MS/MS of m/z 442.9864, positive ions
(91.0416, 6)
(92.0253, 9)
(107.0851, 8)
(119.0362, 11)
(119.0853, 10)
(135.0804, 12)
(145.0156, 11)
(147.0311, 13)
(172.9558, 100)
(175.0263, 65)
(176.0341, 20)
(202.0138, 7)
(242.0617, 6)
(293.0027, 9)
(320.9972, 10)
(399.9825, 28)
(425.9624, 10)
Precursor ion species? [M+H]+
Enter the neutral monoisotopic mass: 441.9793
Best-fit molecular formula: C17H12Cl2N2O6S
Calculated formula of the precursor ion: C17H13Cl2N2O6S+
Main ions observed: 399.9825 C16H12Cl2NO5S+, 176.0341 C9H6NO3+, 172.9558 C7H3Cl2O+
Hydrogen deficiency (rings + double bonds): 12
Assigned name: Lirimilast
Propose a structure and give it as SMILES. c1(C(=O)c2ccc(Cl)cc2Cl)oc2cc(OS(C)(=O)=O)ccc2c1NC(N)=O
Instrument: Orbitrap ID-X
Collision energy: stepped or merged NCE 15/20/60
